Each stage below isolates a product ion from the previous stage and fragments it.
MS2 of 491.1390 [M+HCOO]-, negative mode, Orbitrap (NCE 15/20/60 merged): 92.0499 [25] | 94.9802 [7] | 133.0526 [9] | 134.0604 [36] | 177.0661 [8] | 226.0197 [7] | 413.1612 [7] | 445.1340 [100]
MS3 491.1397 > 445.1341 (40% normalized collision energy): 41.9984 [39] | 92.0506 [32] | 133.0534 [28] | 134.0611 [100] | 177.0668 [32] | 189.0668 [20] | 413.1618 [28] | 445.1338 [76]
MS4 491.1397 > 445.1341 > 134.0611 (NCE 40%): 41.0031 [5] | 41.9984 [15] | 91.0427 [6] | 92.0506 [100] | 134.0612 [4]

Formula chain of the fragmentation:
C25H23N4O5S- -(CH2O2)-> C24H21N4O3S- -(C16H13N3O2S)-> C8H8NO-
Q: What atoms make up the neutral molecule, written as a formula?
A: C24H22N4O3S
Q: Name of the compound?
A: 4-ACETAMIDO-N-[(6-ETHYL-5-OXO-5,6-DIHYDROPYRIDO[2,3-B][1,5]BENZOTHIAZEPIN-9-YL)METHYL]BENZAMIDE
Q: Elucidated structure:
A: c1cc(C(=O)NCc2ccc3c(c2)Sc2ncccc2C(=O)N3CC)ccc1NC(C)=O
